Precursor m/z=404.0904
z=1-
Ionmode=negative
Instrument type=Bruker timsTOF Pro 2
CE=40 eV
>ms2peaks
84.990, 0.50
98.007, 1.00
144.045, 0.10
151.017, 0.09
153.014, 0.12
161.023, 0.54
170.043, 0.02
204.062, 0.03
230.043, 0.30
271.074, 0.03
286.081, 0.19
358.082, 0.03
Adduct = [M+HCOO]-
Neutral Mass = 359.0915
Formula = C15H16F3N3O2S
Precursor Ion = C16H17F3N3O4S-
Smiles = Cc1cnc(CNC(=O)NC(C)c2ccc(OC(F)(F)F)cc2)s1
